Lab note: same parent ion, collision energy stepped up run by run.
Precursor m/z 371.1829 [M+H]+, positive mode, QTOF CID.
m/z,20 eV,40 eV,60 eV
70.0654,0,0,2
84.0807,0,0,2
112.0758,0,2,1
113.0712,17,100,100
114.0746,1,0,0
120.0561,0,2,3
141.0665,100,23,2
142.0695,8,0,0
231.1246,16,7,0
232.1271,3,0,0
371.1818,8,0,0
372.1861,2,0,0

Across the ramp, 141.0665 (C6H9N2O2+) is the base peak at the low end and 113.0712 (C5H9N2O+) at the high end.
1. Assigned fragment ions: 231.1246 C12H15N4O+, 141.0665 C6H9N2O2+, 113.0712 C5H9N2O+
2. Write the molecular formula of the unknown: C18H22N6O3
3. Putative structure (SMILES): c1(C2CCN(C(=O)CN3CCCNC3=O)CC2)nc(-c2ccccn2)no1
